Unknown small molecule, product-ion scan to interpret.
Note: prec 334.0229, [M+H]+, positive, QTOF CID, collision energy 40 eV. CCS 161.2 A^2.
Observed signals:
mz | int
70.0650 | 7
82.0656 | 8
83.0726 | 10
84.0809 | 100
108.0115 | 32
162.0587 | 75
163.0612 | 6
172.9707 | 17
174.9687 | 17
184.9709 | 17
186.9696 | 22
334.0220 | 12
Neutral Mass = 333.0147
Fragments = 162.0587 C6H12NO2S+; 108.0115 C2H6NO2S+; 84.0809 C5H10N+
Diagnostic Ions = 70.0650 = pyrrolinium (proline/pyrrolidine immonium)
Formula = C11H16BrN3O2S
Groups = aniline nitrogen; sulfonamide; pyridine; pyrrolidine; aryl bromide
Smiles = CS(=O)(=O)N1CCCC1CNc1ccc(Br)cn1
